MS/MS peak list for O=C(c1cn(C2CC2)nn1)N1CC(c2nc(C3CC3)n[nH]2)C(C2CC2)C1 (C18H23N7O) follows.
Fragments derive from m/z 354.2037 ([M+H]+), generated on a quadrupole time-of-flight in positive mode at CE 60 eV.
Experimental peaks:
mass = 80.051,82.032,82.066,108.082,110.072,123.080,136.088,148.088,160.088,174.103,186.103,188.119
Int. = 0.480,1.000,0.232,0.250,0.412,0.393,0.406,0.367,0.434,0.326,0.242,0.287
CCS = 187.9
